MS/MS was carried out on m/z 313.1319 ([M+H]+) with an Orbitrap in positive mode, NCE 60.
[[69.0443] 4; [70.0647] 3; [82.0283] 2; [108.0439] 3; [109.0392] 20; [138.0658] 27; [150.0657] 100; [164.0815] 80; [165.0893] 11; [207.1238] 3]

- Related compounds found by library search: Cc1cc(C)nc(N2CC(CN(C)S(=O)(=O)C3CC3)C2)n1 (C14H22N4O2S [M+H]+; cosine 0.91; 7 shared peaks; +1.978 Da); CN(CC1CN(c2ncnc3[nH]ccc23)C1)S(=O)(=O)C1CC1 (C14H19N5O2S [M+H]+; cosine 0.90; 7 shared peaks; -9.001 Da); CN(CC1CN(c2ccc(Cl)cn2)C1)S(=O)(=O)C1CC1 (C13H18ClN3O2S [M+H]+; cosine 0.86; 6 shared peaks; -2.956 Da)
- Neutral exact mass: 312.1256
- Formula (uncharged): C13H20N4O3S
- Write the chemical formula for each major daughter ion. 165.0893 C8H11N3O+; 164.0815 C8H10N3O+; 150.0657 C7H8N3O+; 138.0658 C6H8N3O+; 109.0392 C5H5N2O+
- rdbe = 6
- Resolved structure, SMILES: COc1ccnc(N2CC(CN(C)S(=O)(=O)C3CC3)C2)n1
